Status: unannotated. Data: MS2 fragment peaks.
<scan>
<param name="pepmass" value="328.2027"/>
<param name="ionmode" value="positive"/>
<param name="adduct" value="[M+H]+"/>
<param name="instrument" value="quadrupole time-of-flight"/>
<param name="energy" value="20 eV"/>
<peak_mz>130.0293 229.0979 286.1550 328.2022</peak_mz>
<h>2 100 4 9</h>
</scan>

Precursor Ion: C19H26N3O2+
Formula: C19H25N3O2
Name: N-cyclopropyl-3-(2-methylpropyl)-4-oxo-N-(propan-2-yl)-3,4-dihydrophthalazine-1-carboxamide
Smiles: CC(C)Cn1nc(C(=O)N(C(C)C)C2CC2)c2ccccc2c1=O
